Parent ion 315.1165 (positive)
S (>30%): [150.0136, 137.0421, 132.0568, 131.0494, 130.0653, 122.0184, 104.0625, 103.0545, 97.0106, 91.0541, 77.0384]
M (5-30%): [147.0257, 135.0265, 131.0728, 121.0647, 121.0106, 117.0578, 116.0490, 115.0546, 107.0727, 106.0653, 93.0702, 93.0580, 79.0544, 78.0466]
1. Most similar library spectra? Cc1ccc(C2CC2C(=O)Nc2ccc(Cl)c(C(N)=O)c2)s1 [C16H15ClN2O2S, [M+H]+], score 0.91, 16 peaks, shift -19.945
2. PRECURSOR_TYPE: [M+H]+
3. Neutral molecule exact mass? 314.1089
4. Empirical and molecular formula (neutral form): C17H18N2O2S
5. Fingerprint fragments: 77.0384 = phenyl
6. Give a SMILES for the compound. Cc1ccc(C2CC2C(=O)Nc2cccc(C(N)=O)c2C)s1
7. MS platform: Bruker timsTOF Pro 2
8. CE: 60 eV
9. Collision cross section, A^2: 187.6
